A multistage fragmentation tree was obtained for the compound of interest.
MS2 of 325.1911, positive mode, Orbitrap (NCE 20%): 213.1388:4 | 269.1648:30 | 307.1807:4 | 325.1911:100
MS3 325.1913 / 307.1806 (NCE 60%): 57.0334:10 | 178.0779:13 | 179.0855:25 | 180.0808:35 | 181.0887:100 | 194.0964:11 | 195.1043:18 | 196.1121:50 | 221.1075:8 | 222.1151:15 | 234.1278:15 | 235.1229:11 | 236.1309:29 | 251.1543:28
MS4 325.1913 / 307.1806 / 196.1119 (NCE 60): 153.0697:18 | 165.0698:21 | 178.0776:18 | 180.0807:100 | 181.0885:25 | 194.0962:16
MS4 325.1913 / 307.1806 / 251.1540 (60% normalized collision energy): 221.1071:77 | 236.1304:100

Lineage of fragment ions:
C20H25N2O2+, minus H2O gives C20H23N2O+, minus C6H9NO gives C14H14N+
C20H25N2O2+, minus H2O gives C20H23N2O+, minus C3H4O gives C17H19N2+
Which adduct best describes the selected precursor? [M+H]+. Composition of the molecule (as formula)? C20H24N2O2. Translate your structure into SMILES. CCC(=O)Nc1ccc(-c2ccc(NC(=O)CC)c(C)c2)cc1C.
